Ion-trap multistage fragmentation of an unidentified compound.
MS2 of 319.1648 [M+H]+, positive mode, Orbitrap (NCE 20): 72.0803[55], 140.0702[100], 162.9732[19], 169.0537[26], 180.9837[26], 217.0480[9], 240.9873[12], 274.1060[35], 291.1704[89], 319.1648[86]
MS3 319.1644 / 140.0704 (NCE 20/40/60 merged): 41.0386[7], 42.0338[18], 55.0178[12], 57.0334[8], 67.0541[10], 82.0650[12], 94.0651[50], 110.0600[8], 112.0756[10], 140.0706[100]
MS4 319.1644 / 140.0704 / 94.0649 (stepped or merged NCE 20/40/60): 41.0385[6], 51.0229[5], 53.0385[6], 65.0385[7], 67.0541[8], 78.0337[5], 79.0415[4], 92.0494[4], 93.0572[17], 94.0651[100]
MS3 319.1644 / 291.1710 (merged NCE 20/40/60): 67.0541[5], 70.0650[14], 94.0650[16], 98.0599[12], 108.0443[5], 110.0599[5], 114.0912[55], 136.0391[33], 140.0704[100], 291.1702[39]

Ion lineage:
C17H23N2O4+, minus C10H13NO2 gives C7H10NO2+, minus CH2O2 gives C6H8N+
C17H23N2O4+, minus CO gives C16H23N2O3+
- Molecular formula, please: C17H22N2O4
- Assigned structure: CCCOc1ccccc1N1C(=O)CC(N2CCOCC2)C1=O
